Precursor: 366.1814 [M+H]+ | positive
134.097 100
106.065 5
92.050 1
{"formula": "C21H23N3O3", "fragments": "134.097 C9H12N+; 106.065 C7H8N+", "rdbe": "12", "smiles": "COc1cccc(-c2nc(C(=O)OCCCc3cccc(C)n3)c(C)[nH]2)c1", "name": "3-(6-methylpyridin-2-yl)propyl 2-(3-methoxyphenyl)-5-methyl-1H-imidazole-4-carboxylate", "instrument": "Bruker timsTOF Pro 2", "collision_energy": "20/40/60 eV combined", "ccs": "185.8"}
